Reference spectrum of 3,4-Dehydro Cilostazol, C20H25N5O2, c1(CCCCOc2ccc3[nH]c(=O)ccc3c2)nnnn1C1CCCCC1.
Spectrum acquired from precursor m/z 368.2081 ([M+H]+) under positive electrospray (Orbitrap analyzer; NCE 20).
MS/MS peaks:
mz;Rel. Int.
125.0821;0.62
162.0549;0.20
174.0551;0.15
207.1606;0.46
241.0973;0.21
258.1237;0.17
286.1303;1.00
368.2082;0.67
